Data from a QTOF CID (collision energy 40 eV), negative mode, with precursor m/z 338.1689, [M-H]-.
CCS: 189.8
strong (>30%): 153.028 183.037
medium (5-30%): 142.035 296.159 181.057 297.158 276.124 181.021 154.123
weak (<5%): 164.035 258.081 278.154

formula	C17H23F2N3O2
smiles	CC(=O)Nc1cc(F)c(F)cc1NCC(=O)NC1CCC(C)CC1
name	2-[(2-acetamido-4,5-difluorophenyl)amino]-N-(4-methylcyclohexyl)acetamide
